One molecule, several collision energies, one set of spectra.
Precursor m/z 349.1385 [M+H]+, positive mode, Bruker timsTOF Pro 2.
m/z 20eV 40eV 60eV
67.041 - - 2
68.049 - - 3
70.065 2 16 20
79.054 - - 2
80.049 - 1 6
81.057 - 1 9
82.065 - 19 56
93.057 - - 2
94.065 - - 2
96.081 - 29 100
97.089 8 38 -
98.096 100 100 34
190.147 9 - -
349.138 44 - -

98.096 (C6H12N+) is most intense at low collision energy but is overtaken by 96.081 (C6H10N+) at high collision energy.
What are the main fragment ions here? 98.096 C6H12N+; 97.089 C6H11N+; 96.081 C6H10N+; 82.065 C5H8N+; 70.065 C4H8N+. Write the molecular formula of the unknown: C18H21FN2O2S. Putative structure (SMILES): CN1CCC(N(c2ccccc2)S(=O)(=O)c2cccc(F)c2)CC1.
